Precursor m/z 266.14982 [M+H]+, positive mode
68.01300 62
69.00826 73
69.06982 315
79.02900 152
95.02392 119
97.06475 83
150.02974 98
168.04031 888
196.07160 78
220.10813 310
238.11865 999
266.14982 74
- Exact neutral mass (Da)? 265.1426
- Which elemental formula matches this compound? C13H19N3O3
- Fragment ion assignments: 238.11865 C11H16N3O3+; 220.10813 C11H14N3O2+; 168.04031 C6H6N3O3+; 150.02974 C6H4N3O2+; 97.06475 C6H9O+; 95.02392 C4H3N2O+; 79.02900 C4H3N2+; 69.06982 C5H9+
- Which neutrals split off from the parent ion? C2H4 (ethylene) to 238.11865; C2H6O (ethanol) to 220.10813
- Tentative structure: O(CC)C(=O)c1[nH]nc(NC(=O)C(C)C2CC2)c1C
- Instrument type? Orbitrap ID-X, MSn scans merged into one pseudo-MS2
- Which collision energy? NCE 20/30/40/60 merged
